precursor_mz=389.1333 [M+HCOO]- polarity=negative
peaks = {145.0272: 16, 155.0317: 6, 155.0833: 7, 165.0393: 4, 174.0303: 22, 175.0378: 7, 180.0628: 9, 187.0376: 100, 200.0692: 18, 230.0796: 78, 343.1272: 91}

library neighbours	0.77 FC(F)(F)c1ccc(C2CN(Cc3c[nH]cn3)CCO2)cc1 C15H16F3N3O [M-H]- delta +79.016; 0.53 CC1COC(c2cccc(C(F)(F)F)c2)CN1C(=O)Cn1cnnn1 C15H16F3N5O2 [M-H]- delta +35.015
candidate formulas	C16H19F3N2O3 (+0.9 ppm), C24H21Cl (+5.6 ppm), C16H25ClN2O2S (+7.5 ppm); 70 CHNOPSFCl formulas within 10 ppm
formula	C16H19F3N2O3
fragments	343.1272 C16H18F3N2O3-; 230.0796 C11H11F3NO-; 200.0692 C10H9F3N-; 187.0376 C9H6F3O-; 180.0628 C10H8F2N-; 175.0378 C8H6F3O-; 174.0303 C8H5F3O-; 145.0272 C7H4F3-
rdbe	7
smiles	O=C(NC1CCOC1)N1CCOC(c2ccc(C(F)(F)F)cc2)C1
instrument	Bruker timsTOF Pro 2
collision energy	stepped 20/40/60 eV
ccs	188.7
